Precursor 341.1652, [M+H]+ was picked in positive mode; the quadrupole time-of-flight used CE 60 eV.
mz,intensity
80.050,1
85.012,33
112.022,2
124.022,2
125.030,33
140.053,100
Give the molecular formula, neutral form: C15H24N4O3S. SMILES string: CCc1nc(C(C)NC(=O)NC2CCN(C(=O)OC)CC2)cs1.
